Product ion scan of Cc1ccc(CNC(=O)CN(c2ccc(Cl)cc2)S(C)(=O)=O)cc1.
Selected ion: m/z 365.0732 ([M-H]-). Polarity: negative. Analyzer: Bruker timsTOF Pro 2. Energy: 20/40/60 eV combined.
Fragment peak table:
63.963 5
78.983 64
91.056 3
93.997 80
111.001 9
125.016 3
126.011 6
138.011 3
150.011 5
166.006 3
230.074 16
270.069 22
285.080 13
287.096 100
365.072 4
CCS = 189.3
